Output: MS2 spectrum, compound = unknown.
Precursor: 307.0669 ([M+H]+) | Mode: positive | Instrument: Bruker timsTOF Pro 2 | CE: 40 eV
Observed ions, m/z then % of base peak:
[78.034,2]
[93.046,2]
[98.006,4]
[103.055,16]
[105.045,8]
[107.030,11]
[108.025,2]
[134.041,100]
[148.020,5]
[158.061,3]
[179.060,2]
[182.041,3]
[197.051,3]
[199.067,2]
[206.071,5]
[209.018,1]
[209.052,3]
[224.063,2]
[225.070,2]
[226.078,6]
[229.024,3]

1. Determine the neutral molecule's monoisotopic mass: 306.0587
2. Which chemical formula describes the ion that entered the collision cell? C13H12FN4O2S+
3. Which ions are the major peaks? 226.078 C13H9FN3+, 206.071 C13H8N3+, 134.041 C8H5FN+, 107.030 C7H4F+, 98.006 C4H4NS+
4. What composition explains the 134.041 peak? C8H5FN+
5. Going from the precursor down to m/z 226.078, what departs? H3NO2S
6. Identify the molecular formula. C13H11FN4O2S
7. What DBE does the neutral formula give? 10
8. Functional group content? aniline nitrogen; nitrile; sulfonamide; benzene ring; pyridine; aryl fluoride
9. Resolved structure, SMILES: N#Cc1ccc(CNc2ncccc2S(N)(=O)=O)c(F)c1
10. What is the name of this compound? 2-{[(4-cyano-2-fluorophenyl)methyl]amino}pyridine-3-sulfonamide
